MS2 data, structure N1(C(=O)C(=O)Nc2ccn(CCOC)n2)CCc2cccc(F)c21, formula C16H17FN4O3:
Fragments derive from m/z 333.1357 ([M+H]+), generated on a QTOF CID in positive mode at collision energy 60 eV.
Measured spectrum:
mz,intensity,formula
69.0092,6,C2HN2O+
81.0454,42,
82.0406,8,
93.0455,9,
108.0560,22,C5H6N3+
109.0426,15,
110.0354,40,C4H4N3O+
118.0406,16,
136.0511,100,C6H6N3O+
138.0714,16,C8H9FN+
146.0401,22,C9H5FN+
168.0773,6,C7H10N3O2+
